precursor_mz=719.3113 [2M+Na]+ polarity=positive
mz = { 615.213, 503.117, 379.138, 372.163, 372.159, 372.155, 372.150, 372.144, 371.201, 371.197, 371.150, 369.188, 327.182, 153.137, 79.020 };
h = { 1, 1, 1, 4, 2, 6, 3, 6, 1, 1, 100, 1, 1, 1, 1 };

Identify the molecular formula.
C17H24N4O2S
Determine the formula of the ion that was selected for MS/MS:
C34H48N8NaO4S2+
Which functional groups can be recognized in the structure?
amide; tertiary amine; pyrrolidine; thiazole
Candidate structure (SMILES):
Cc1ncsc1CN(C)CC1CCN(C(=O)c2c(C)noc2C)C1
Instrument:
Bruker timsTOF Pro 2
Collision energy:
20 eV
Collision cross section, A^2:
252.7
